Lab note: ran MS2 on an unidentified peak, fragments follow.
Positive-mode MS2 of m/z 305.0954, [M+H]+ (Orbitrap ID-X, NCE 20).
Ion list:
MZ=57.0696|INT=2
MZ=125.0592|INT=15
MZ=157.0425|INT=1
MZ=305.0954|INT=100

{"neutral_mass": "304.0882", "precursor_ion": "C15H17N2O3S+", "formula": "C15H16N2O3S", "rdbe": "9", "groups": "methoxy, benzene ring, thiazole, pyrimidine", "smiles": "CCCCc1c(O)nc2sc3cc(OC)ccc3n2c1=O"}
